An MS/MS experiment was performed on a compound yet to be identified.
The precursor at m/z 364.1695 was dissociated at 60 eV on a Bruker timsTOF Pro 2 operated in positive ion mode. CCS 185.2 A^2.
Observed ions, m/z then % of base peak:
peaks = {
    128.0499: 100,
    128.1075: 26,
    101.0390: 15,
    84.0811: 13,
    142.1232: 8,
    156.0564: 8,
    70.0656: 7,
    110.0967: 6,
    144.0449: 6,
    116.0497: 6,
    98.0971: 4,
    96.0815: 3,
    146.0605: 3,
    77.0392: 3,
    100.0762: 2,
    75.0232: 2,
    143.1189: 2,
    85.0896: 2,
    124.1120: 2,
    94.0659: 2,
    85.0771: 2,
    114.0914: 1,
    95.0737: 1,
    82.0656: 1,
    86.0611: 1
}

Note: [M+H]+ assumed; M = 364.1695 - 1.0073 = 363.1622 Da.
Of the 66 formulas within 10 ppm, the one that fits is C18H25N3O3S (+1.5 ppm, RDBE 8).
Reading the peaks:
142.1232 C8H16NO+, loss of C10H10N2O2S
128.1075 C7H14NO+, loss of C11H12N2O2S
128.0499 C9H6N+, loss of C9H20N2O3S
84.0811 C5H10N+, loss of C13H16N2O3S
70.0656 C4H8N+, loss of C14H18N2O3S
Explained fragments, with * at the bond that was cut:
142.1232 *CCN1CC(C)OC(C)C1
128.1075 *CN1CC(C)OC(C)C1
128.0499 *c1cccc2cnccc12
Annotated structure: N-{2-[(2R,6S)-2,6-dimethylmorpholin-4-yl]ethyl}-N-methylisoquinoline-5-sulfonamide (C18H25N3O3S), C1C(C)OC(C)CN1CCN(C)S(=O)(=O)c1cccc2cnccc12
